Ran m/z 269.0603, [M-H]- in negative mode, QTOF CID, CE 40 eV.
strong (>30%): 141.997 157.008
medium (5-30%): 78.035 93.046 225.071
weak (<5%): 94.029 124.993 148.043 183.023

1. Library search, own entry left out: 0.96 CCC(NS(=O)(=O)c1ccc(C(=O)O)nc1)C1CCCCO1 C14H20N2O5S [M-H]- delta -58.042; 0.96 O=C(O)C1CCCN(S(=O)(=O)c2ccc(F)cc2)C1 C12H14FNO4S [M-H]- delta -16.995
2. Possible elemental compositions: C11H14N2O4S (+0.5 ppm), C8H15FN2O5S (-3.7 ppm), C14H13F3S (-5.3 ppm), C10H19ClO4S (-6.2 ppm), C11H11FN2O5 (+8.8 ppm); 40 CHNOPSFCl formulas within 10 ppm
3. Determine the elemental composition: C11H14N2O4S
4. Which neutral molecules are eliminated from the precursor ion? CO2 (carbon dioxide) to 225.071
5. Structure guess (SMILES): N1(S(=O)(=O)c2cccnc2)CCCC(C(=O)O)C1
